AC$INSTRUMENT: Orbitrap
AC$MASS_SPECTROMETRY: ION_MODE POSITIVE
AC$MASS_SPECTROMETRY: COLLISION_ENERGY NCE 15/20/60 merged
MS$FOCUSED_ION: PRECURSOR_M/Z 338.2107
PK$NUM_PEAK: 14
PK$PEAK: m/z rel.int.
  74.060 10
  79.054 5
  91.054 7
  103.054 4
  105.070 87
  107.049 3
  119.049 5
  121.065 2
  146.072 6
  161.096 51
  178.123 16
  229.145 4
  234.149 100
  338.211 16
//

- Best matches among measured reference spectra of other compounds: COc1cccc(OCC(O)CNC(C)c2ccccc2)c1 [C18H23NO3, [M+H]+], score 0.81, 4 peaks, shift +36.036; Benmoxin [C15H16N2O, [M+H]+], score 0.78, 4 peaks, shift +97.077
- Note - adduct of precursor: [M+H]+
- Which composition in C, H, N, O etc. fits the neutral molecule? C22H27NO2
- Interpreted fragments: 234.149 C14H20NO2+, 178.123 C11H16NO+, 161.096 C11H13O+, 146.072 C10H10O+, 119.049 C8H7O+, 105.070 C8H9+, 91.054 C7H7+, 74.060 C3H8NO+
- Which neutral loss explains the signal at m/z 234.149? C8H8
- Telltale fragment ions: 91.054 = benzyl/tropylium
- Output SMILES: CCC(=O)N(C1CCc2c(cccc2OC)C1)C(C)c1ccccc1
